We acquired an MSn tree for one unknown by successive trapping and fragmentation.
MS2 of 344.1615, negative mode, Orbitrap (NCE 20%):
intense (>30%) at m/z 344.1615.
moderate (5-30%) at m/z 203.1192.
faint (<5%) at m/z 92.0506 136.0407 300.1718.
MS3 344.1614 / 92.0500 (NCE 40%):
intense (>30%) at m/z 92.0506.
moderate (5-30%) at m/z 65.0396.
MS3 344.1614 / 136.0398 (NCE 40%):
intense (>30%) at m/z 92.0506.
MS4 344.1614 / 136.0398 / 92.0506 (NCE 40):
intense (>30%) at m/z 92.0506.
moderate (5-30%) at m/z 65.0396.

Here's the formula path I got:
C18H22N3O4-, minus C12H16N2O4 gives C6H6N-
C18H22N3O4-, minus C11H16N2O2 gives C7H6NO2-, minus CO2 gives C6H6N-
- The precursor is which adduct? [M-H]-
- From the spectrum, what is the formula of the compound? C18H23N3O4
- Molecular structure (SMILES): O=C(O)c1ccc(NC(=O)C2CCN(C(=O)N3CCCC3)CC2)cc1
